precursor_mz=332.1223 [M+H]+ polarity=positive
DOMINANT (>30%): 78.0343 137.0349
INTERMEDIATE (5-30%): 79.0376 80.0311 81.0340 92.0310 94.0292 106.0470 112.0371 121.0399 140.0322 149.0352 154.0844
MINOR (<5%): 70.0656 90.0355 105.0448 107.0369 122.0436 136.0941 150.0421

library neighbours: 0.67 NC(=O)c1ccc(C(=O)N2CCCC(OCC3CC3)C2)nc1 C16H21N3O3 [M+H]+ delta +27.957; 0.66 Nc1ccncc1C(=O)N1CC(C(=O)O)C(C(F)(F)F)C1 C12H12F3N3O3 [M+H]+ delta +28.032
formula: C14H16F3N3O3
fragments: 137.0349 C6H5N2O2+; 121.0399 C6H5N2O+; 112.0371 C3H5F3N+; 92.0310 C3H4F2N+; 78.0343 C5H4N+
groups: amide, pyridine, trifluoromethyl
smiles: C(F)(F)(F)CN(CC(C)C)C(=O)Cn1c(=O)oc2cccnc21
instrument: Bruker timsTOF Pro 2
collision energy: 60 eV
ccs: 169.8
